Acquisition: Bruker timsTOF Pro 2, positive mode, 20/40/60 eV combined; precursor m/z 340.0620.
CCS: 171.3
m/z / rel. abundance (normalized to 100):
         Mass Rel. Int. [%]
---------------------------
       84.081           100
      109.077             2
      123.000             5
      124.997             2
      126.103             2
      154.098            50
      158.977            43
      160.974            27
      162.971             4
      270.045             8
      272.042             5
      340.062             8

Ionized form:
[M+H]+
So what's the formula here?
C15H15Cl2N3O2
Functional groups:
amide, benzene ring, piperidine, aryl chloride
Proposed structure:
c1ccc(CC(=O)N2CCCCC2c2ncon2)c(Cl)c1Cl
